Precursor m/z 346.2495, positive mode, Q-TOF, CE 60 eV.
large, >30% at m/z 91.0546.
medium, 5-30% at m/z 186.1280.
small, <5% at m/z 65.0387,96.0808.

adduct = [M+H]+
formula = C20H31N3O2
fragments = 186.1280 C13H16N+, 91.0546 C7H7+
rdbe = 7
smiles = CN1CCCN(C(=O)CC2(O)CCCN(Cc3ccccc3)C2)CC1
